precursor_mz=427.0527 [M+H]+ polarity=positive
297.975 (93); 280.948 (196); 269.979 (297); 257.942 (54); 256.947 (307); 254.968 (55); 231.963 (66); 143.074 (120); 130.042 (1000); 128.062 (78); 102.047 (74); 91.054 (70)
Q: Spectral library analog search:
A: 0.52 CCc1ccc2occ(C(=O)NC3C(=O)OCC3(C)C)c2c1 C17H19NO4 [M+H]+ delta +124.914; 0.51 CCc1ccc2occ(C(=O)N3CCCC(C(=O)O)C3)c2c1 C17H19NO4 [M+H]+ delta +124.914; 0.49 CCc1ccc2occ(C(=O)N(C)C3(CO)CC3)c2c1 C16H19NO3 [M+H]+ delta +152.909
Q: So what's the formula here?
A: C17H19IN2O3
Q: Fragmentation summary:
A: 297.975 C11H9INO+, 280.948 C11H6IO+, 269.979 C10H9IN+, 231.963 C7H7IN+, 91.054 C7H7+
Q: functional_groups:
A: ester; urea; benzene ring
Q: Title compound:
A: cyclopentyl 4-(3-iodophenyl)-6-methyl-2-oxo-1,2,3,4-tetrahydropyrimidine-5-carboxylate
Q: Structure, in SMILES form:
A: c1(C2NC(=O)NC(C)=C2C(=O)OC2CCCC2)cccc(I)c1
Q: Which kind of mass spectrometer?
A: Orbitrap ID-X
Q: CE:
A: 60% (normalized)
